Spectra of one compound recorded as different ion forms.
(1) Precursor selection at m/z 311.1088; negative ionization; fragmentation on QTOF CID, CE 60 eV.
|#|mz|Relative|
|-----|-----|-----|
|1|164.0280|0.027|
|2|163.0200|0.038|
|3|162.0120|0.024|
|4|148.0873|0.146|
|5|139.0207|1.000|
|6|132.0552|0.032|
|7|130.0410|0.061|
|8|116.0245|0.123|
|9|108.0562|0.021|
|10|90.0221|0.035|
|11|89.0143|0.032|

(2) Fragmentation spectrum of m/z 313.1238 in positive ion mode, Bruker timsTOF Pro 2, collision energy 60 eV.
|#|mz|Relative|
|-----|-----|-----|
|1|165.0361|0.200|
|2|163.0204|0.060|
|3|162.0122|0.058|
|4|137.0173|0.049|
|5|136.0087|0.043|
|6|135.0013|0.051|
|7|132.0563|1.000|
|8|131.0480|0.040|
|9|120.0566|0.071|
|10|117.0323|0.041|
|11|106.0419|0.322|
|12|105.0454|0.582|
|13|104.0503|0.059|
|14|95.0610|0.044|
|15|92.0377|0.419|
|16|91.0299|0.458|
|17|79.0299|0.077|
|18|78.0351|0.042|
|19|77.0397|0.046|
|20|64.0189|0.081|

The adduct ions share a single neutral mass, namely 312.1161 from 311.1088 as [M-H]-, 312.1165 from 313.1238 as [M+H]+.
What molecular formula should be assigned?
C15H16N6S
Major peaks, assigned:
from the [M+H]+ precursor, 165.0361 C7H7N3S+, 132.0563 C7H6N3+, 105.0454 C6H5N2+, 92.0377 C5H4N2+, 91.0299 C5H3N2+
In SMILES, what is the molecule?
Cc1nc(Sc2nnc(C3CC3)n2C2CC2)c2cc[nH]c2n1
Identify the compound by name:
3,4-dicyclopropyl-5-({2-methyl-7H-pyrrolo[2,3-d]pyrimidin-4-yl}sulfanyl)-4H-1,2,4-triazole
